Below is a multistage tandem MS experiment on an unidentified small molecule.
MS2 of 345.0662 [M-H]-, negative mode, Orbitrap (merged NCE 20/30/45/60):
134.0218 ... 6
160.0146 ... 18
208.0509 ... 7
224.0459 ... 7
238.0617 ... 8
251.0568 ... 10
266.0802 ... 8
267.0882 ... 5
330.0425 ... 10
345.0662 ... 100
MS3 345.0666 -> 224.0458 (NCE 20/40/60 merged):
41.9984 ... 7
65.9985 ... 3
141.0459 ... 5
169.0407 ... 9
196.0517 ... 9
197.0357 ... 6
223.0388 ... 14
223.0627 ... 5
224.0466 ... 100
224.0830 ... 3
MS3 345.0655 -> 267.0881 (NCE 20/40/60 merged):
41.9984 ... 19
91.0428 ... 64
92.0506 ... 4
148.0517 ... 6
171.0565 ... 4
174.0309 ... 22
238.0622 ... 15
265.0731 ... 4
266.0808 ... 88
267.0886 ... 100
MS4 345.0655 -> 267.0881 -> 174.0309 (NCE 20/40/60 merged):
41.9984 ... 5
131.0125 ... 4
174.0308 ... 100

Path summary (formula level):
C15H13N4O4S- -(CH2O2S)-> C14H11N4O2- -(C6H7N)-> C8H4N3O2-
Q: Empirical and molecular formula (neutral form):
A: C15H14N4O4S
Q: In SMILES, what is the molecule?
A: Cc1noc2ncc(NC(=O)c3cccc(NS(C)(=O)=O)c3)cc12
